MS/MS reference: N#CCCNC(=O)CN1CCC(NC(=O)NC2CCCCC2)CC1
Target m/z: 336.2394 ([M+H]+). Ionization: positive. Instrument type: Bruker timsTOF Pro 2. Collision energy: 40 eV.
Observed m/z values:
dominant (>30%) at m/z 96.081 [C6H10N+],139.087 [C7H11N2O+],140.083 [C6H10N3O+],194.129 [C10H16N3O+].
intermediate (5-30%) at m/z 83.061 [C4H7N2+],84.081 [C5H10N+],124.076 [C7H10NO+],237.135 [C11H17N4O2+].
minor (<5%) at m/z 70.065 [C4H8N+],108.081 [C7H10N+],112.087 [C5H10N3+],113.108 [C6H13N2+],192.113 [C10H14N3O+],211.155 [C10H19N4O+].
Ion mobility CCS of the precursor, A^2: 187.9
